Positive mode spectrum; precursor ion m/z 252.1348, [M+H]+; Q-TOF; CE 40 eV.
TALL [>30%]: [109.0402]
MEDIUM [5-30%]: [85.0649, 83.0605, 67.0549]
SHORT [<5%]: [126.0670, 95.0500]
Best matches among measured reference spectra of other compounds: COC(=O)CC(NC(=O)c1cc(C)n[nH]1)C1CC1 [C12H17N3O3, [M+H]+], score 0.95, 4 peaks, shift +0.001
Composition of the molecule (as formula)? C12H17N3O3
Which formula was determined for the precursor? C12H18N3O3+
Can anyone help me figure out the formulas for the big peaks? 109.0402 C5H5N2O+, 95.0500 C6H7O+, 85.0649 C5H9O+, 83.0605 C4H7N2+, 67.0549 C5H7+
Elucidated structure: COC(=O)CC(NC(=O)c1cn[nH]c1C)C1CC1
